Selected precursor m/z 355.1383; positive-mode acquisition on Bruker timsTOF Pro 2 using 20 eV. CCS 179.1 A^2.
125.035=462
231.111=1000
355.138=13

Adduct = [M+H]+
Formula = C16H17F3N4O2
Precursor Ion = C16H18F3N4O2+
Fragments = 231.111 C11H14F3N2+, 125.035 C5H5N2O2+
Smiles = Cc1cc(NC(=O)N2CCN(c3ccc(C(F)(F)F)cc3)CC2)no1
